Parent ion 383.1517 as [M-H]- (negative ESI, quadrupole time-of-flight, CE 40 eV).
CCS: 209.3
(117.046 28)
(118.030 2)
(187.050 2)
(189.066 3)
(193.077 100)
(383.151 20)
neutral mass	384.1586
candidate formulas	C23H20N4O2 (+0.9 ppm), C10H22ClF5N8 (+3.6 ppm), C19H26ClFN2O3 (-6.8 ppm); 98 CHNOPSFCl formulas within 10 ppm
formula	C23H20N4O2
fragments	193.077 C13H9N2-; 189.066 C10H9N2O2-; 117.046 C7H5N2-
smiles	O=C(c1ccc(NC(=O)c2ccc(-n3cnc4ccccc43)cc2)cc1)N(C)C
